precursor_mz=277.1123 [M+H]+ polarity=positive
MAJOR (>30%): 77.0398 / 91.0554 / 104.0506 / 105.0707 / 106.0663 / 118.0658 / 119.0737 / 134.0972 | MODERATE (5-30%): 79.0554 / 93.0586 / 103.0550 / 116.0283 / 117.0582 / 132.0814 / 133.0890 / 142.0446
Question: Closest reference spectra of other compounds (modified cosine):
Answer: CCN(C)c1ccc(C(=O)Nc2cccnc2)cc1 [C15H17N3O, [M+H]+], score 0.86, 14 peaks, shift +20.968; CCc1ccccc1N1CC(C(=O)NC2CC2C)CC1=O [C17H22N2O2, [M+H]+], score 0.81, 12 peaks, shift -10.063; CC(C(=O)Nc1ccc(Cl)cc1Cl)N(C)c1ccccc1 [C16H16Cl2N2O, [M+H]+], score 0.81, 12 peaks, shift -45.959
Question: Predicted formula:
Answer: C13H16N4OS
Question: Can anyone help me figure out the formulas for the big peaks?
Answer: 134.0972 C9H12N+; 119.0737 C8H9N+; 118.0658 C8H8N+
Question: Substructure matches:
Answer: amide, thioether, benzene ring
Question: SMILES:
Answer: CC(Sc1nncn1C)C(=O)N(C)c1ccccc1
Question: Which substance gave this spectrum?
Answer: N-methyl-2-[(4-methyl-4H-1,2,4-triazol-3-yl)sulfanyl]-N-phenylpropanamide
Question: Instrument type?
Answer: Bruker timsTOF Pro 2
Question: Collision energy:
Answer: 60 eV
Question: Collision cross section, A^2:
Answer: 161.1
